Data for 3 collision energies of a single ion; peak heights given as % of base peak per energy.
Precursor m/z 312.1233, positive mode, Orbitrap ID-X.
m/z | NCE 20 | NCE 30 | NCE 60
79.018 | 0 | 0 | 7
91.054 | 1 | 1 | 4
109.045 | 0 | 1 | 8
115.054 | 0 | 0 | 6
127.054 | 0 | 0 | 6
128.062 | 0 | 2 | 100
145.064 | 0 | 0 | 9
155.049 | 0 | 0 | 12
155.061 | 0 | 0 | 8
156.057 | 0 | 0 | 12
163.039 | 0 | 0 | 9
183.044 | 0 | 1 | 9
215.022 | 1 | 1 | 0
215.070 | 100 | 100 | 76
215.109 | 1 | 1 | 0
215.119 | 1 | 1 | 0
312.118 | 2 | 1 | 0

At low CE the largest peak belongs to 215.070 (C13H11O3+); by high CE, 128.062 (C10H8+) is largest.
- which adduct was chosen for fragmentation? [M+H]+
- Top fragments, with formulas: 215.070 C13H11O3+, 156.057 C11H8O+, 155.049 C11H7O+, 128.062 C10H8+
- Molecular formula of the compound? C18H17NO4
- SMILES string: COC(=O)c1ccc(-c2ccc(CNCc3ccco3)o2)cc1
